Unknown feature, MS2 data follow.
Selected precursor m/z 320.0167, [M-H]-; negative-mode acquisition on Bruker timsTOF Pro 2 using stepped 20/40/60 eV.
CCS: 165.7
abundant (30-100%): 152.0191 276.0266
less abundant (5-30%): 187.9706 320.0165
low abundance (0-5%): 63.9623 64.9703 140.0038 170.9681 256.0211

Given [M-H]-, one obtains M = 320.0167 + 1.0073 = 321.0240 Da.
Formula: C12H13ClFNO4S, +0.6 ppm, RDBE 6 (one of 85 candidates at 10 ppm).
Diagnostic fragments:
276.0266 C11H12ClFNO2S-, loss of carbon dioxide (CO2)
187.9706 C7H5ClO2S-, loss of C5H7FNO2
152.0191 C4H7FNO2S-, loss of C8H5ClO2
64.9703 HO2S-, loss of C12H11ClFNO2
Cleaved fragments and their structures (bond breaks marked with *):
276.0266 *c1cc(Cl)c(C)c(S(=O)(=O)N2CCC(F)C2)c1
187.9706 *c1cc(Cl)c(C)c(S(*)(=O)=O)c1
152.0191 *S(=O)(=O)N1CCC(F)C1
All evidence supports C12H13ClFNO4S with the connectivity Cc1c(Cl)cc(C(=O)O)cc1S(=O)(=O)N1CCC(F)C1.
